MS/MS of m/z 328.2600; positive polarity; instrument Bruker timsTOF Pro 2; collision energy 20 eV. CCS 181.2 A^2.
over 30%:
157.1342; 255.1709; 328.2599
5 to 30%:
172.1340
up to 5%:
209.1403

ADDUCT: [M+H]+
CANDIDATE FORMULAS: C17H33N3O3 (+1.6 ppm), C15H30FN7 (-6.0 ppm), C17H33F4N (-6.7 ppm), C15H32F3N3O (+9.1 ppm), C12H31F2N7O (-9.4 ppm); 7 CHNOPSFCl formulas within 10 ppm
FORMULA: C17H33N3O3
NEUTRAL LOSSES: C4H11N (diethylamine) to 255.1709
GROUPS: alcohol, tertiary amine, urea, pyrrolidine
SMILES: CCN(CC)C(C)CNC(=O)N1CCCC1C1COCCC1O
